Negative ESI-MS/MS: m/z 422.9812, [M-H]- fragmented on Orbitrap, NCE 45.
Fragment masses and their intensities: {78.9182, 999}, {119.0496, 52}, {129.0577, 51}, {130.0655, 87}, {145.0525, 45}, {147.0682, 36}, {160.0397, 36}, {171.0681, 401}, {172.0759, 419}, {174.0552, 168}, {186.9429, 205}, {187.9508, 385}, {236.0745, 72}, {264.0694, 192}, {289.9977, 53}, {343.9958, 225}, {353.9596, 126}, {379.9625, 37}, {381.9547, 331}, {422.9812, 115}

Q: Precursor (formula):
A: C17H13BrFN2O3S-
Q: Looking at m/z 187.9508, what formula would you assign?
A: C6H4BrFN-
Q: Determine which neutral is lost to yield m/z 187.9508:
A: C11H9NO3S
Q: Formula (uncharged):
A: C17H14BrFN2O3S
Q: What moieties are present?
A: aniline nitrogen, sulfonamide, benzene ring, aryl fluoride, aryl bromide
Q: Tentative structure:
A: Cc1noc(C)c1-c1ccc(S(=O)(=O)Nc2ccc(Br)cc2F)cc1
Q: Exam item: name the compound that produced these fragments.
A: N-(4-BROMO-2-FLUOROPHENYL)-4-(3,5-DIMETHYL-1,2-OXAZOL-4-YL)BENZENE-1-SULFONAMIDE
